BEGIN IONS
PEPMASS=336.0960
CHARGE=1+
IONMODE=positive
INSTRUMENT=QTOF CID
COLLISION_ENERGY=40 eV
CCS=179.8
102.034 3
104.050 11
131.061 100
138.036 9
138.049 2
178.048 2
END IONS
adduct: [M+H]+
neutral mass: 335.0882
formula: C16H12F3N3O2
fragments: 104.050 C7H6N+
smiles: N#Cc1ccc(NCC(=O)Nc2ccc(F)cc2OC(F)F)cc1
name: 2-[(4-cyanophenyl)amino]-N-[2-(difluoromethoxy)-4-fluorophenyl]acetamide
